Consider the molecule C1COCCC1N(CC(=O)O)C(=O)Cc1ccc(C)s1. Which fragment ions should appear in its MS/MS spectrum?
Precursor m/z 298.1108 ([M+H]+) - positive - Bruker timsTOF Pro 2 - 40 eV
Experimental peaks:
msms = {67.054: (5, "C5H7+"), 77.038: 3, 85.065: (4, "C5H9O+"), 88.039: (14, "C3H6NO2+"), 111.027: (100, "C6H7S+"), 113.022: (5, "C5H5O3+"), 152.053: (5, "C8H10NS+"), 160.096: (4, "C7H14NO3+")}
CCS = 168.3
